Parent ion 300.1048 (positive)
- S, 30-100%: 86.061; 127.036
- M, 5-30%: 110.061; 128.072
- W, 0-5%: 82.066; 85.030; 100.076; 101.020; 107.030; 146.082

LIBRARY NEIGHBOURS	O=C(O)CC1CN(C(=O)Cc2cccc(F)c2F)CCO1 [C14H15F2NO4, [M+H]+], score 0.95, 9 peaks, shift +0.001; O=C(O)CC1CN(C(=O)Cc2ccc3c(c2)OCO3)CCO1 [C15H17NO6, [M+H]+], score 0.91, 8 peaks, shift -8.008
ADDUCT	[M+H]+
FORMULA	C14H15F2NO4
RDBE	7
GROUPS	carboxylic acid, amide, benzene ring, morpholine, aryl fluoride
SMILES	O=C(O)CC1CN(C(=O)Cc2cc(F)ccc2F)CCO1
INSTRUMENT	Bruker timsTOF Pro 2
COLLISION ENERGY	40 eV
CCS	161.8
